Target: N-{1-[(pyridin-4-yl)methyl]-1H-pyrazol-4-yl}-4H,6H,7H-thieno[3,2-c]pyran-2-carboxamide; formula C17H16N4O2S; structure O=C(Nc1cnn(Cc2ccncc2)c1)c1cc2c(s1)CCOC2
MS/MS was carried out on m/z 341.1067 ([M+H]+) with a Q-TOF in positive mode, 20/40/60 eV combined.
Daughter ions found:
strong (>30%): 137.006 167.016 341.107
medium (5-30%): 80.050 92.050 93.058 109.011 158.072 232.054 262.065 311.097
weak (<5%): 119.061 122.035 131.061 149.006 173.082 174.090 323.096
